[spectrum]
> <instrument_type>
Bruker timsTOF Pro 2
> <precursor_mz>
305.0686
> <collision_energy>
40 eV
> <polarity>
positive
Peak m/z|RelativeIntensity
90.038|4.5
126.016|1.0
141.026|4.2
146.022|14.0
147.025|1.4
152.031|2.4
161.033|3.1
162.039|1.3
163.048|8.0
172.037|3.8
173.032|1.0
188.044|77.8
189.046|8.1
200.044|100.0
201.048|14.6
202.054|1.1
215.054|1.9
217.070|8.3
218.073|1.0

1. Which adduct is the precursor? [M+H]+
2. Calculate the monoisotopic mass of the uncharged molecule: 304.0606
3. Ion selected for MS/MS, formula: C11H12F3N4OS+
4. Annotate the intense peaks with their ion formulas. 217.070 C8H8F3N4+, 200.044 C8H5F3N3+, 188.044 C7H5F3N3+
5. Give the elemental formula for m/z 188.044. C7H5F3N3+
6. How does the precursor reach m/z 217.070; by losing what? C3H4OS
7. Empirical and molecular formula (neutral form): C11H11F3N4OS
8. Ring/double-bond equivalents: 7
9. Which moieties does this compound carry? amide; thioether; pyridine; trifluoromethyl
10. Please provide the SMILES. CSCC(=O)NCc1nnc2ccc(C(F)(F)F)cn12
